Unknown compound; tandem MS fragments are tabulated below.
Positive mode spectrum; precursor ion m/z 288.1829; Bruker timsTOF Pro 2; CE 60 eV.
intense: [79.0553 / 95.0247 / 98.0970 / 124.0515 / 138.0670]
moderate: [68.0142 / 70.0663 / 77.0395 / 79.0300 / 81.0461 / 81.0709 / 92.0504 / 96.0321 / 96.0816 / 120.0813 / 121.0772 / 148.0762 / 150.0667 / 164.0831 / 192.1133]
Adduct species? [M+H]+. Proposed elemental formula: C15H21N5O. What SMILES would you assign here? CCOc1cc(N2CCC(Cn3cccn3)CC2)ncn1.
